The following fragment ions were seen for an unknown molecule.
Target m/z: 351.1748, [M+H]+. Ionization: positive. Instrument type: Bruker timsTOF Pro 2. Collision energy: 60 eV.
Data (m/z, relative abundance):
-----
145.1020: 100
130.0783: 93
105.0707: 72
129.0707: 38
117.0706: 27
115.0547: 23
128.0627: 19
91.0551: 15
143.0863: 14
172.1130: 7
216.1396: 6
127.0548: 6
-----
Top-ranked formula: C18H26N2O3S
Candidate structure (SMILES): Cc1cc(C)cc(C2(C(=O)NCCN3CCS(=O)(=O)CC3)CC2)c1
